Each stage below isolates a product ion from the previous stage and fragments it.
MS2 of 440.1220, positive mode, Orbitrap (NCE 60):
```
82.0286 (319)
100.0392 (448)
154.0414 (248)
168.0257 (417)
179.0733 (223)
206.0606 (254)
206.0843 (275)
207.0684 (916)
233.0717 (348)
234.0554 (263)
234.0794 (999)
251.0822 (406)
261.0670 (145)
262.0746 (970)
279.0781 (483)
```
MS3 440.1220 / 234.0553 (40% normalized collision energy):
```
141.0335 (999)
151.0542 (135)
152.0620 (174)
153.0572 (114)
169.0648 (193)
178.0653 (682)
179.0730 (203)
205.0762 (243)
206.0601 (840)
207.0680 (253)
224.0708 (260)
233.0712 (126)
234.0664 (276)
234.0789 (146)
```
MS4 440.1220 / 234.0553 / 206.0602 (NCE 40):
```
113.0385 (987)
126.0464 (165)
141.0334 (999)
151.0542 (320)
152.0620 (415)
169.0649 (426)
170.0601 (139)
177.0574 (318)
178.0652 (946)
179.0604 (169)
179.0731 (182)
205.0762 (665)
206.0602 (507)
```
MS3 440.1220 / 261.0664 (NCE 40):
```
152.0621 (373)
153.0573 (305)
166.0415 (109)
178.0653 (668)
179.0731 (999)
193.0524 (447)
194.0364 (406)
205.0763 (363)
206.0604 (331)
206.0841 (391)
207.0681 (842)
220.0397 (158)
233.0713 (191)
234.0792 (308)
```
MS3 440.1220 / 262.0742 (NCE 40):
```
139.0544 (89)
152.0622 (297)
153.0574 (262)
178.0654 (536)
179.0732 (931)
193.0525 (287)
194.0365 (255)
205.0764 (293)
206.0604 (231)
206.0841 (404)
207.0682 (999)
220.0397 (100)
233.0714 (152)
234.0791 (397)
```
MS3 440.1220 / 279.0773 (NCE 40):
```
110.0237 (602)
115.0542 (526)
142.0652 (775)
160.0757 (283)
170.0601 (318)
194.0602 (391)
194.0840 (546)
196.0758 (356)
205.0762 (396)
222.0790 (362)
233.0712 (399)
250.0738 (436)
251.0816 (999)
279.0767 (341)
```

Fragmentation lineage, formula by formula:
C23H17F3N3O3+, minus C8H9F3N2O gives C15H8NO2+, minus CO gives C14H8NO+
C23H17F3N3O3+, minus C7H7F3NO gives C16H10N2O2+
C23H17F3N3O3+, minus C7H6F3N gives C16H11N2O3+
Adduct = [M+H]+
Formula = C23H16F3N3O3
Smiles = O=C(Nc1cccc(C(F)(F)F)c1)c1cccc2cc(Oc3cc(CO)ncn3)ccc12
